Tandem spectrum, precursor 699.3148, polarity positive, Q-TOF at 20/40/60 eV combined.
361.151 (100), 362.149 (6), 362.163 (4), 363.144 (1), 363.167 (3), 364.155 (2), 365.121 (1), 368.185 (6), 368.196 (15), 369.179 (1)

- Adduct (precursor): [2M+Na]+
- Composition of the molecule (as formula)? C20H22N2O3
